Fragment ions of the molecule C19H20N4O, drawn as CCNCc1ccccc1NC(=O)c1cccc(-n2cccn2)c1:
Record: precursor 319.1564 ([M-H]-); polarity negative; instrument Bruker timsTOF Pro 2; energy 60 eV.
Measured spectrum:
ions = [(143.0619,7,"C9H7N2-"),(118.0301,10,"C7H4NO-"),(67.0306,100,"C3H3N2-")]
